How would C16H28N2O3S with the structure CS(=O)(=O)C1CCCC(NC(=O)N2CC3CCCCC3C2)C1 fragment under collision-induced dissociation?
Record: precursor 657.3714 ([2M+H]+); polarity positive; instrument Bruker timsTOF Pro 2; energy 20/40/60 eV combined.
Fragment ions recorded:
329.190(100)[C16H29N2O3S+]  152.108(24)[C9H14NO+]  126.128(8)[C8H16N+]  109.101(4)[C8H13+]
